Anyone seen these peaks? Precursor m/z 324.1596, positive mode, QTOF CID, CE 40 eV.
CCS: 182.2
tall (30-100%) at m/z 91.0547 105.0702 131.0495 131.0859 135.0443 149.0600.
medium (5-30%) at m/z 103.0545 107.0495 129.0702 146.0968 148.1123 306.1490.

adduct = [M+H]+
formula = C20H21NO3
smiles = c1cc(C(=O)O)ccc1CCC(=O)N1CCC(c2ccccc2)C1
